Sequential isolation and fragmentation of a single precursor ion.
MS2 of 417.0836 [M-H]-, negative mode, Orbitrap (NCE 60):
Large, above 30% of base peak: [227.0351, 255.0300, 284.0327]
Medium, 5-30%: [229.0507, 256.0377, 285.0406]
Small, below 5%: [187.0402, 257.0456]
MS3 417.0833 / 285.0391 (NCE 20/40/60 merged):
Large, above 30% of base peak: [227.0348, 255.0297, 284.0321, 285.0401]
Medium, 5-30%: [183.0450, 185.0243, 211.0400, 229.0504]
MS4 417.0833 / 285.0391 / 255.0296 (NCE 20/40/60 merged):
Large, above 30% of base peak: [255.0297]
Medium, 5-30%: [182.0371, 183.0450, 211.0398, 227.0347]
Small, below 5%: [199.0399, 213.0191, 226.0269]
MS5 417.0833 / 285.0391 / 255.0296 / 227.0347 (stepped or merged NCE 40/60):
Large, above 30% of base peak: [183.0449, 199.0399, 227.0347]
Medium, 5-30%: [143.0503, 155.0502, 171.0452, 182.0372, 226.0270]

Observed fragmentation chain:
C20H17O10-, minus C5H8O4 gives C15H9O6-, minus CH2O gives C14H7O5-, minus CO gives C13H7O4-
Question: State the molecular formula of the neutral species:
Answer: C20H18O10
Question: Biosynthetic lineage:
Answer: Shikimates and Phenylpropanoids / Flavonoids / Flavonols
Question: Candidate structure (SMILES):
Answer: Oc1ccc(-c2oc3cc(O)cc(O)c3c(=O)c2OC2OC(CO)C(O)C2O)cc1
Question: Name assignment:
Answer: Juglanin
Question: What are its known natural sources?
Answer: Rosa gallica, Polygonum aviculare, Phlebodium decumanum, Rosa rugosa and others
